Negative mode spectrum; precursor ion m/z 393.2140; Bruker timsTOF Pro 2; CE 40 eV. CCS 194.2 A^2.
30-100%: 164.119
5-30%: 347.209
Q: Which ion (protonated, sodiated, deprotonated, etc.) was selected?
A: [M+HCOO]-
Q: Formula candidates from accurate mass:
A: C16H30F2N4S (-0.4 ppm), C18H28N4O3 (-1.0 ppm), C15H29FN4O4 (-4.3 ppm), C14H24N10O (+6.7 ppm), C16H25FN8 (-8.1 ppm); 20 CHNOPSFCl formulas within 10 ppm
Q: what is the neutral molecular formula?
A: C18H28N4O3
Q: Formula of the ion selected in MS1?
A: C19H29N4O5-
Q: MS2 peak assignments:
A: 347.209 C18H27N4O3-; 164.119 C9H14N3-
Q: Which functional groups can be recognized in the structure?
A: amide; lactam; methoxy; piperidine; pyrazole
Q: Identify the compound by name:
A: 3-methoxy-1-{2-[4-(3-methyl-1H-pyrazol-5-yl)piperidin-1-yl]-2-oxoethyl}azepan-2-one
Q: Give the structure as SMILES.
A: COC1CCCCN(CC(=O)N2CCC(c3cc(C)n[nH]3)CC2)C1=O
